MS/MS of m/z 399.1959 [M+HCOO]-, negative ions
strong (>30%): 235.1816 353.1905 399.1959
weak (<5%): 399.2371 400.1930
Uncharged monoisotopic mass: 354.1977
Candidate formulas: C18H30N2O3S (0.0 ppm), C11H30N8OS2 (-2.0 ppm), C16H35O4PS (-4.7 ppm), C23H27FO2 (-5.1 ppm), C14H30N2O8 (-7.1 ppm); 42 CHNOPSFCl formulas within 10 ppm
Elemental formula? C18H30N2O3S
Which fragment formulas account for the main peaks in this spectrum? 353.1905 C18H29N2O3S-; 235.1816 C14H23N2O-
Neutral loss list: CH2O2 (formic acid from the adduct) to 353.1905
Top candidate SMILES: C1C2CC3CC1CC(CNC(=O)CN(C)C1CCS(=O)(=O)C1)(C3)C2
Instrument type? Bruker timsTOF Pro 2
Collision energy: 20/40/60 eV combined
CCS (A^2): 196.4
